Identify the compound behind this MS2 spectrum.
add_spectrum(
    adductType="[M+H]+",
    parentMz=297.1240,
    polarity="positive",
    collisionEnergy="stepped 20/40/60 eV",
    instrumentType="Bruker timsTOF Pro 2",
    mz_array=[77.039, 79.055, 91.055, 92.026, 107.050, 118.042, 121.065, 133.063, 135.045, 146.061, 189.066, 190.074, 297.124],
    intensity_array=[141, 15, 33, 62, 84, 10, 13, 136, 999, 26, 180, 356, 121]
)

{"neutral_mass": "296.1161", "precursor_ion": "C17H17N2O3+", "fragments": "190.074 C10H10N2O2+, 189.066 C10H9N2O2+, 107.050 C7H7O+, 92.026 C6H4O+, 91.055 C7H7+, 77.039 C6H5+", "diagnostic_ions": "77.039 = phenyl", "formula": "C17H16N2O3", "rdbe": "11", "groups": "methoxy; benzene ring", "smiles": "COc1ccc(-c2nnc(COc3cccc(C)c3)o2)cc1"}
